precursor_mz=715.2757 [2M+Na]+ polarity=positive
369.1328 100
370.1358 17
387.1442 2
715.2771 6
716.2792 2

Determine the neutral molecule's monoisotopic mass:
346.1430
Give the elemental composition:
C20H18N4O2
Fragmentation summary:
369.1328 C20H18N4NaO2+
How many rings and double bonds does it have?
14
Instrument:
Bruker timsTOF Pro 2
Which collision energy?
20 eV
Collision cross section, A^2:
271.7
